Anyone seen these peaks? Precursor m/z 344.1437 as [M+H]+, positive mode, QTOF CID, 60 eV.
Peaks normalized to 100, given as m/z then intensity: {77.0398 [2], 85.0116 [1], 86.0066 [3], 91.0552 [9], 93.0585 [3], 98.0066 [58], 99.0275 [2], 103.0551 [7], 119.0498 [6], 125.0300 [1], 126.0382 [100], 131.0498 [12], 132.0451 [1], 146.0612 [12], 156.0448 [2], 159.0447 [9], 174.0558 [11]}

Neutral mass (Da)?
343.1354
Precursor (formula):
C18H22N3O2S+
What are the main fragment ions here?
174.0558 C10H8NO2+, 146.0612 C9H8NO+, 131.0498 C9H7O+, 126.0382 C6H8NS+, 98.0066 C4H4NS+
Fragment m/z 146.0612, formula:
C9H8NO+
Lost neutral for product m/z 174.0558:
C8H14N2S
Any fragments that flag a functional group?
77.0398 = phenyl
Predicted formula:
C18H21N3O2S
Total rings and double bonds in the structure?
10
Which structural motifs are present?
amide, tertiary amine, benzene ring, furan, thiazole
Library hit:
3-[(dimethylamino)methyl]-N-[1-(1,3-thiazol-2-yl)propyl]-1-benzofuran-2-carboxamide
Structure, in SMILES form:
CCC(NC(=O)c1oc2ccccc2c1CN(C)C)c1nccs1
